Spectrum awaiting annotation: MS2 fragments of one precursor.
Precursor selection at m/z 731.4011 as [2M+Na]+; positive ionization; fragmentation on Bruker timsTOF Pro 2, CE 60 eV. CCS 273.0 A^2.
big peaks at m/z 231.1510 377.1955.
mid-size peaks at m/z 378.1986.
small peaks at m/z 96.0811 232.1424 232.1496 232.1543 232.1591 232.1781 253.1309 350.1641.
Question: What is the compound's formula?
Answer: C20H26N4O2
Question: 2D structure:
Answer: CN(C(=O)CN1CCCCC1c1nnc(C2CCC2)o1)c1ccccc1
